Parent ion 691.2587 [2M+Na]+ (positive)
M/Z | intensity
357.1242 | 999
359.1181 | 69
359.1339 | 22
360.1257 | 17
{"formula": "C17H22N2O3S", "precursor_ion": "C34H44N4NaO6S2+", "instrument": "Bruker timsTOF Pro 2", "collision_energy": "40 eV", "ccs": "260.8"}
